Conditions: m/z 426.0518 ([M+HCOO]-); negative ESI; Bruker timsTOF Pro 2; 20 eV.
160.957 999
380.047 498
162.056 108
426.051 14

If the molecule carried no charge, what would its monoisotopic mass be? 381.0535. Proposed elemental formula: C18H17Cl2NO4. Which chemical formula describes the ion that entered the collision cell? C19H18Cl2NO6-. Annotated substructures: lactam, alcohol, benzene ring, aryl chloride. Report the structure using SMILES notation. O=C1CCc2ccc(OCC(O)COc3ccc(Cl)cc3Cl)cc2N1. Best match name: 7-[3-(2,4-dichlorophenoxy)-2-hydroxypropoxy]-1,2,3,4-tetrahydroquinolin-2-one.
